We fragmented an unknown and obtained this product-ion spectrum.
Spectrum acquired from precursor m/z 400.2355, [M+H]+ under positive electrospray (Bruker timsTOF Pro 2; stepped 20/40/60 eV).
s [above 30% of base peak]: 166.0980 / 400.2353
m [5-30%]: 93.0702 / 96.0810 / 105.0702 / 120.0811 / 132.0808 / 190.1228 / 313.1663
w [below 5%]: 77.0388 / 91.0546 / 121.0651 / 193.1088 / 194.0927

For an [M+H]+ ion, the uncharged species has mass 400.2355 - 1.0073 = 399.2282 Da.
Neutral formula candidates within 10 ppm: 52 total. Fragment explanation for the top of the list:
C19H34N3O4P -1.2 ppm, 100%
C21H29N5O3 +3.0 ppm, 100%
C20H33NO7 +6.3 ppm, 100%
Product-ion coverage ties C21H29N5O3 with C20H33NO7; formula assigned as C21H29N5O3 (+3.0 ppm, RDBE 10).
Sub-formulas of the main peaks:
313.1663 C17H21N4O2+, loss of morpholine (C4H9NO)
190.1228 C12H16NO+, loss of C9H14N4O2
166.0980 C8H12N3O+, loss of C13H18N2O2
132.0808 C9H10N+, loss of C12H20N4O3
120.0811 C8H10N+, loss of C13H20N4O3
105.0702 C8H9+, loss of C13H21N5O3
93.0702 C7H9+, loss of C14H21N5O3
91.0546 C7H7+, loss of C14H23N5O3; benzyl/tropylium
Observed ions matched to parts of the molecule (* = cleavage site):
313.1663 *Cc1ccccc1CNC(=O)Cn1nc2n(c1=O)CCCCC2
190.1228 *Cc1ccccc1CN1CCOCC1
166.0980 *Cn1nc2n(c1=O)CCCCC2
120.0811 *Cc1ccccc1CN*
Our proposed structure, O=C(Cn1nc2n(c1=O)CCCCC2)NCc1ccccc1CN1CCOCC1, matches the formula C21H29N5O3.
Isomers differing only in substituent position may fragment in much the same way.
